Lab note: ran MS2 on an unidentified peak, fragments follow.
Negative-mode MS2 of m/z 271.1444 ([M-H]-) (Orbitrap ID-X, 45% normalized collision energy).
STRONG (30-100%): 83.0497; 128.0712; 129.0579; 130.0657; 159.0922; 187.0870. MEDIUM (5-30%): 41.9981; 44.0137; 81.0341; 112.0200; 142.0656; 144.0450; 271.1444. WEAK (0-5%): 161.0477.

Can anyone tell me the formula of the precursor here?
C16H19N2O2-
Formula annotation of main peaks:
187.0870 C11H11N2O-, 159.0922 C10H11N2-, 130.0657 C9H8N-, 129.0579 C9H7N-, 128.0712 C6H10NO2-, 83.0497 C5H7O-, 81.0341 C5H5O-, 44.0137 CH2NO-
Which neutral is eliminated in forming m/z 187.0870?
C5H8O
Which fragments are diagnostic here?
41.9981 = cyanate
Chemical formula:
C16H20N2O2
Can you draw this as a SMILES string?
O=C(NCCc1ccc2[nH]ccc2c1)C1(O)CCCC1
